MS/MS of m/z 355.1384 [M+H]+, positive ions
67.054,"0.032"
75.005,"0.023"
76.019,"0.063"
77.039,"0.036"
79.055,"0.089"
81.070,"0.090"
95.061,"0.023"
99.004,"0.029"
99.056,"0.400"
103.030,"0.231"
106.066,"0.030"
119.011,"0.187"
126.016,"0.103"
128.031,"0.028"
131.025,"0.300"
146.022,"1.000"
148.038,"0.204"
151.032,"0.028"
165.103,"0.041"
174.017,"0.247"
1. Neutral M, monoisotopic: 354.1304
2. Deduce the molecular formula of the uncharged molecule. C16H17F3N4O2
3. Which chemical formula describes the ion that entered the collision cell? C16H18F3N4O2+
4. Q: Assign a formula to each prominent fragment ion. 174.017 C7H3F3NO+, 148.038 C6H5F3N+, 146.022 C6H3F3N+, 103.030 C6H3N2+, 99.056 C4H7N2O+, 81.070 C6H9+, 79.055 C6H7+, 76.019 C5H2N+
5. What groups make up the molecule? amide; pyridine; trifluoromethyl
6. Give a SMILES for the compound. Cc1nnc(CC2CCC(NC(=O)c3ccncc3C(F)(F)F)C2)o1
7. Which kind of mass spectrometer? Bruker timsTOF Pro 2
8. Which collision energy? 60 eV
9. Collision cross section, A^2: 174.3
